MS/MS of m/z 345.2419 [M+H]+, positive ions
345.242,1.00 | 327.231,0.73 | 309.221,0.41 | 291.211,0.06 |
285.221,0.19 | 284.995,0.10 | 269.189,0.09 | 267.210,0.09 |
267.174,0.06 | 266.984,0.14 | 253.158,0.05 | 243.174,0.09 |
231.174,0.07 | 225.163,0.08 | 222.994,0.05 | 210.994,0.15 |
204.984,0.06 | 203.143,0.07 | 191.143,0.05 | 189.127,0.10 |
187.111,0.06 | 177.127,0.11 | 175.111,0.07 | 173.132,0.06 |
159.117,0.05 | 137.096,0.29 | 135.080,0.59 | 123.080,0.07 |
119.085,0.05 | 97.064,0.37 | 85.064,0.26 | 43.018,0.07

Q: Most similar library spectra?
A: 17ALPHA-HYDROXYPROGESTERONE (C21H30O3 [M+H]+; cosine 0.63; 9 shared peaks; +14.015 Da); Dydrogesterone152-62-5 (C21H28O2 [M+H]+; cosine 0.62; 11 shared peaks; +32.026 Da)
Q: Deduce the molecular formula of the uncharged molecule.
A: C22H32O3
Q: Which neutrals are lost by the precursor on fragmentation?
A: H2O (water) to 327.231; H4O2 (two waters) to 309.221
Q: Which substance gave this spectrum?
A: medrysone
Q: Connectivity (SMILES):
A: CC(=O)C1CCC2C3CC(C)C4=CC(=O)CCC4(C)C3C(O)CC12C
Q: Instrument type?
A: Orbitrap ID-X
Q: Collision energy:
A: NCE 20
